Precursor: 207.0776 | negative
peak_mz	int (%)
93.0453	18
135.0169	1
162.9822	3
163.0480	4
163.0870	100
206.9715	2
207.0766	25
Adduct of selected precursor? [M-H]-
Formula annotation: C10H12N2O3
Neutral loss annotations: CO2 (carbon dioxide) to 163.0870
State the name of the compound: 2-isobutyramidoisonicotinic acid
Which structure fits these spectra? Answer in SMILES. CC(C)C(=O)Nc1cc(C(=O)O)ccn1
Instrument: Orbitrap ID-X
CE: NCE 15%
